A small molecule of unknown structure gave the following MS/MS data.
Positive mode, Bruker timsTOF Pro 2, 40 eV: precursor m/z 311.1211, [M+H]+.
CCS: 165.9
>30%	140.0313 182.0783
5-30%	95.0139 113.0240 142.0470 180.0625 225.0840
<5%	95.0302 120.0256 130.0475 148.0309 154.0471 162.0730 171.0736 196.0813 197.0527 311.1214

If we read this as [M+H]+, the neutral should be 311.1211 - 1.0073 = 310.1138 Da.
Neutral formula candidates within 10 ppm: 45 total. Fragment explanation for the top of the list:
C10H14N8O4 +0.1 ppm, 97%
C12H17F3N2O4 -0.7 ppm, 99%
C15H16F2N2O3 +3.0 ppm, 99%
C15H19FN2O2S -4.2 ppm, 98%
C9H17F2N6O2P +6.3 ppm, 97%
Tied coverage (C15H16F2N2O3 / C12H17F3N2O4). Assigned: C15H16F2N2O3 | +3.0 ppm | RDBE 8
My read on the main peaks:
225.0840 C11H11F2N2O+, loss of C4H6O2
182.0783 C10H10F2N+, loss of C5H7NO3
180.0625 C10H8F2N+, loss of C5H9NO3
142.0470 C7H6F2N+, loss of C8H11NO3
140.0313 C7H4F2N+, loss of C8H13NO3
113.0240 C5H5O3+, loss of C10H12F2N2
Give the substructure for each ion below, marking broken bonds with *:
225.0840 *C(=O)NC1CCN(c2c(F)cccc2F)C1
182.0783 *C1CCN(c2c(F)cccc2F)C1
180.0625 *C1CCN(c2c(F)cccc2F)C1
113.0240 *C(=O)C1(C(=O)O)CC1
The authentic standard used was 1-{[1-(2,6-difluorophenyl)pyrrolidin-3-yl]carbamoyl}cyclopropane-1-carboxylic acid, C15H16F2N2O3, SMILES O=C(O)C1(C(=O)NC2CCN(c3c(F)cccc3F)C2)CC1.
